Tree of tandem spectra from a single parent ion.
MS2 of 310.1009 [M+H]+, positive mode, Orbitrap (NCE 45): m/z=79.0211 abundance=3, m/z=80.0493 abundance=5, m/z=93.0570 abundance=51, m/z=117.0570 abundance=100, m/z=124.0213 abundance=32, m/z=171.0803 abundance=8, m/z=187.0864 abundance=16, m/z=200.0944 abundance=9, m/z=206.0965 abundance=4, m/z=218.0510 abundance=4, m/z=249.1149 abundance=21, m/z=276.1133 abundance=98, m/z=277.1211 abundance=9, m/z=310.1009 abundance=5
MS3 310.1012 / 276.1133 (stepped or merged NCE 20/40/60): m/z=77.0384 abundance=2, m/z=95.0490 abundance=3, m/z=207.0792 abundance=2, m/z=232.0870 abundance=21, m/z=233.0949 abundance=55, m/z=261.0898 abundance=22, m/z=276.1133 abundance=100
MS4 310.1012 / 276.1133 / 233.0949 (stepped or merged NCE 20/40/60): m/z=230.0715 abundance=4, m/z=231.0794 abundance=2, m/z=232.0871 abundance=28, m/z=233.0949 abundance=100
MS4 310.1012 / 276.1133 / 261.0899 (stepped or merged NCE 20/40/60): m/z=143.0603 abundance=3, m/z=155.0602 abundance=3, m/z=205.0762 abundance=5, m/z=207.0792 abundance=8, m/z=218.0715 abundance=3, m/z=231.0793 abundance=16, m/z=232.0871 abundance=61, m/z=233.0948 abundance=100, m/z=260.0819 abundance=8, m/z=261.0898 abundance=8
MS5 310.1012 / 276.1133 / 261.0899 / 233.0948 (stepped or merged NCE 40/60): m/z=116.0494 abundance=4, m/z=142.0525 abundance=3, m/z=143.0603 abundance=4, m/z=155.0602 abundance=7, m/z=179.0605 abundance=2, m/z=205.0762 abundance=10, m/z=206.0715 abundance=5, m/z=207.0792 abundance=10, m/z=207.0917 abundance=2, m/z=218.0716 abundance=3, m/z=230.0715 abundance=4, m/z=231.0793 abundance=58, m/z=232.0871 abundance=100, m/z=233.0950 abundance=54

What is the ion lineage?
C17H16N3OS+, minus H2S gives C17H14N3O+, minus CH3 gives C16H11N3O+, minus CO gives C15H11N3+
formula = C17H15N3OS
smiles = c1c(OC)cccc1-c1ccc(SCc2ccncc2)nn1
